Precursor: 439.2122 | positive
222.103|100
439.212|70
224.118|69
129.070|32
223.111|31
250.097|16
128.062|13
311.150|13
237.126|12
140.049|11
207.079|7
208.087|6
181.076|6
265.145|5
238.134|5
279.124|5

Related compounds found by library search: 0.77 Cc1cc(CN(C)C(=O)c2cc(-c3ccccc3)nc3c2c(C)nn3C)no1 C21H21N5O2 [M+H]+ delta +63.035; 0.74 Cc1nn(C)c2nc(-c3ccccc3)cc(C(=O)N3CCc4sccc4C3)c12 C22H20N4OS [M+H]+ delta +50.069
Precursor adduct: [M+H]+
Candidate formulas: C20H36Cl2N2O4 (-0.7 ppm), C27H26N4O2 (-1.5 ppm), C18H31F5O6 (+1.9 ppm), C22H34F4S2 (+2.6 ppm); 73 CHNOPSFCl formulas within 5 ppm
MolecularFormula: C27H26N4O2
What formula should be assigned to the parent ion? C27H27N4O2+
Top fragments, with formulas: 311.150 C17H19N4O2+; 250.097 C15H12N3O+; 224.118 C14H14N3+; 222.103 C14H12N3+; 207.079 C13H9N3+; 140.049 C10H6N+; 129.070 C10H9+; 128.062 C10H8+
Best-matching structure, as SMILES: Cc1nn(C)c2nc(-c3ccccc3)cc(C(=O)N3CCOC4(CCc5ccccc54)C3)c12
Which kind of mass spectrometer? Orbitrap ID-X
Collision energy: merged NCE 20/60
